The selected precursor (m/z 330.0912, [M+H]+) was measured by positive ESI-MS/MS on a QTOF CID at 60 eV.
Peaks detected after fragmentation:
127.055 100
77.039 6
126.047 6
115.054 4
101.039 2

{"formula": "C16H15N3O3S", "smiles": "O=S(=O)(NCc1nc(C2CC2)no1)c1cccc2ccccc12"}
